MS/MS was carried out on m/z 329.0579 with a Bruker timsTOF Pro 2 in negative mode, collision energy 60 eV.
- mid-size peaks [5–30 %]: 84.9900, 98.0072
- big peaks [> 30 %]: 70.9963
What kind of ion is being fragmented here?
[M-H]-
Possible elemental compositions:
C14H13F3N2O2S (+0.6 ppm), C11H15Cl2F3N4 (+7.8 ppm), C16H20ClFS2 (-8.2 ppm), C16H11F5O2 (-8.3 ppm); 98 CHNOPSFCl formulas within 10 ppm
Deduce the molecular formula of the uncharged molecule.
C14H13F3N2O2S
Formula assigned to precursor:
C14H12F3N2O2S-
Any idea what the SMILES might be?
Cc1ncsc1C(=O)NCCc1ccc(OC(F)(F)F)cc1
